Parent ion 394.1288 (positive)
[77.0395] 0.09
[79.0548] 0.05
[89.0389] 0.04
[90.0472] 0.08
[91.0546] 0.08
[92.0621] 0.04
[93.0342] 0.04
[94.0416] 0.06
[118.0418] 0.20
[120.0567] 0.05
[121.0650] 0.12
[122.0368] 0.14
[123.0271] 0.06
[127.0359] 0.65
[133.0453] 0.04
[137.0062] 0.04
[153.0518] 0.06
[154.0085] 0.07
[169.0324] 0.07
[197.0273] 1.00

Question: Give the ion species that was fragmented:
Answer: [M+H]+
Question: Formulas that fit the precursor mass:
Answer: C20H21F2NO3S (+1.3 ppm), C18H23F4NS2 (+1.8 ppm), C18H23N3O3S2 (+8.8 ppm); 135 CHNOPSFCl formulas within 10 ppm
Question: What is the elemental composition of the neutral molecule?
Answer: C20H21F2NO3S
Question: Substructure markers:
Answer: 91.0546 = benzyl/tropylium
Question: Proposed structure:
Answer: Cc1ccc(C(=O)N2CCCC2Cc2cc(F)ccc2F)cc1S(C)(=O)=O
Question: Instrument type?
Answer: Bruker timsTOF Pro 2
Question: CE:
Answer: 60 eV
Question: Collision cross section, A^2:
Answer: 188.1
